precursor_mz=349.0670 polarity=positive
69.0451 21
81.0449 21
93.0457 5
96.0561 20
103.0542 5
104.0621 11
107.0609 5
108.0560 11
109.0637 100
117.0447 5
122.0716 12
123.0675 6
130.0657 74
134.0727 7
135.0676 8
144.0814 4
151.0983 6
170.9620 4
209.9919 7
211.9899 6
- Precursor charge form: [M+H]+
- Monoisotopic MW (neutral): 348.0586
- Best-fit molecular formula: C15H17BrN4O
- Product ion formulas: 135.0676 C6H7N4+, 134.0727 C7H8N3+, 130.0657 C9H8N+, 122.0716 C6H8N3+, 108.0560 C5H6N3+, 104.0621 C8H8+, 96.0561 C4H6N3+, 81.0449 C4H5N2+
- Inferred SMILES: Nc1ccnc(CN2CCOC(c3cccc(Br)c3)C2)n1
- Instrument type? Bruker timsTOF Pro 2
- Collision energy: 60 eV
- CCS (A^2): 176.0
